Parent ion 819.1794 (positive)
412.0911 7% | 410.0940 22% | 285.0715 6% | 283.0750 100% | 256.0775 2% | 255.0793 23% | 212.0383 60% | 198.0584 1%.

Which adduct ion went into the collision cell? [2M+H]+. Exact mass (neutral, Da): 409.0863. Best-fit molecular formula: C18H20ClN3O4S. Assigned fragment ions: 283.0750 C12H15N2O4S+, 212.0383 C9H10NO3S+. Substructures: amide, sulfonamide, benzene ring, aryl chloride. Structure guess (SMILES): CN(CC(=O)Nc1ccc(Cl)cc1)C(=O)c1cccc(S(=O)(=O)N(C)C)c1. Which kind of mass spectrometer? Bruker timsTOF Pro 2. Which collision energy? 20/40/60 eV combined. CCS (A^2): 279.3.
